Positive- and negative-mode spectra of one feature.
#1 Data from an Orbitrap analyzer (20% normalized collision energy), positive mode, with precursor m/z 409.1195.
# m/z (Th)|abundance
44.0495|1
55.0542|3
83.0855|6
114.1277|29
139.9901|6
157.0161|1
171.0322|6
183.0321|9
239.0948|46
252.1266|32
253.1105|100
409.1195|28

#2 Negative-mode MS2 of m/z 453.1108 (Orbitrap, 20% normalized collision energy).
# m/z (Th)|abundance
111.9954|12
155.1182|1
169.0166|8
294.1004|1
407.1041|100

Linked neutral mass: 408.1122 from 409.1195 as [M+H]+; 408.1126 from 453.1108 as [M+HCOO]-
What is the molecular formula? C19H22Cl2N4O2. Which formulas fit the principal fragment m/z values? from the [M+HCOO]- precursor, 407.1041 C19H21Cl2N4O2-, 169.0166 C7H6ClN2O-, 111.9954 C5H3ClN-. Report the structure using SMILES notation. CC(C)CC(CN(C)C(=O)c1ccncc1Cl)NC(=O)c1ccncc1Cl.
